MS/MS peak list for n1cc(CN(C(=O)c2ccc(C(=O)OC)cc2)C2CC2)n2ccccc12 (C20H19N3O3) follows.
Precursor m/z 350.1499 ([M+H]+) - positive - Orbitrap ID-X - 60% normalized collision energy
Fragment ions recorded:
96.044 3
103.017 3
119.060 6
131.060 51
132.068 100
135.044 5
163.039 37
